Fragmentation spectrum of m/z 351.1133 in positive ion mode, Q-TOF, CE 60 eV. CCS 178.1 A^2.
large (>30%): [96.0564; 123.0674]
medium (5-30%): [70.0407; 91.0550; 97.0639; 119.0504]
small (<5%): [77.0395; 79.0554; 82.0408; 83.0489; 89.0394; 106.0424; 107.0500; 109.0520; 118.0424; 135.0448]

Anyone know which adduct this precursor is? [M+H]+
Exact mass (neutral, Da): 350.1049
Product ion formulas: 123.0674 C5H7N4+, 119.0504 C8H7O+, 96.0564 C4H6N3+
Loss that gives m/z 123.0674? C10H12O4S
Assigned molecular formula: C15H18N4O4S
How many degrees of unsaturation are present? 9
Which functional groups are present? ester, sulfonamide, benzene ring
Propose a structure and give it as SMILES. CCOC(=O)c1cc(S(=O)(=O)N2CCn3cnnc3C2)ccc1C
